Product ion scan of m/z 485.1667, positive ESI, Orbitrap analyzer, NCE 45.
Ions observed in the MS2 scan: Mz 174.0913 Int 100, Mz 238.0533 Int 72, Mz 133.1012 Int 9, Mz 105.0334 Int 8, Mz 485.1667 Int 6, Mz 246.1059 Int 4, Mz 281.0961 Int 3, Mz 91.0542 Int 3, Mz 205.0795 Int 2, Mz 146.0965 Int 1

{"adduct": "[M+H]+", "formula": "C24H28N4O3S2", "smiles": "s1c(N2CCN(C(=O)c3ccc(S(=O)(=O)N4CCCC4)cc3)CC2)nc2c(C)ccc(C)c12"}
